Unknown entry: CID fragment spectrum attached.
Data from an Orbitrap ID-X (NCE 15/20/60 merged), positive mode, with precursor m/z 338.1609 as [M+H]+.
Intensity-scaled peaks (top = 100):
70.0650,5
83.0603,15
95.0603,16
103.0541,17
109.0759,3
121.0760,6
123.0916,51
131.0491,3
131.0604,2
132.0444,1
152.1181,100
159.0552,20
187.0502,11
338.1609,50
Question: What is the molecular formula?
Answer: C18H19N5O2
Question: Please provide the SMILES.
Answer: Cn1ccnc1C1CCN(C(=O)Cc2n[nH]c(=O)c3ccccc23)C1
